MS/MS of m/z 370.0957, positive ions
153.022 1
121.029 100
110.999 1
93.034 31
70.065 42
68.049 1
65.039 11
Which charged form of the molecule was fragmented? [M+H]+. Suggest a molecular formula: C19H16ClN3O3. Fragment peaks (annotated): 121.029 C7H5O2+; 93.034 C6H5O+; 70.065 C4H8N+; 65.039 C5H5+. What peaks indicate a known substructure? 70.065 = pyrrolinium (proline/pyrrolidine immonium). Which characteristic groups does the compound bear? amide, phenol, benzene ring, pyrrolidine, aryl chloride. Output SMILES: O=C(c1ccccc1O)N1CCCC1c1nc(-c2cccc(Cl)c2)no1. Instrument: Bruker timsTOF Pro 2. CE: 60 eV. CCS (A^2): 186.6.
